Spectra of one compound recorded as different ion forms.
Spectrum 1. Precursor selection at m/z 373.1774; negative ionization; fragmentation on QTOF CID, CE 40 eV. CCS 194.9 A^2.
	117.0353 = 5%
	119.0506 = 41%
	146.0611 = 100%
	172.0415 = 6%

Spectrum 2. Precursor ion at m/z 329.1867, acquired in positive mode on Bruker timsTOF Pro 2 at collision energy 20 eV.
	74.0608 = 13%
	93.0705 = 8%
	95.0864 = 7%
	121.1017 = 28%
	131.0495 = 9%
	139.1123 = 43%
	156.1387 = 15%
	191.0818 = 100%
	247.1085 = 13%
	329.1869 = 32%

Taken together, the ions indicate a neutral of 328.1792 from 373.1774 as [M+HCOO]-; 328.1794 from 329.1867 as [M+H]+.
Elemental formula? C19H24N2O3. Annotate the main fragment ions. from the [M+HCOO]- precursor, 172.0415 C10H6NO2-; 146.0611 C9H8NO-; 119.0506 C8H7O-; 117.0353 C8H5O-. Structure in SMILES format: O=C(NCc1coc2ccccc12)NC1CCOC2(CCCC2)C1.
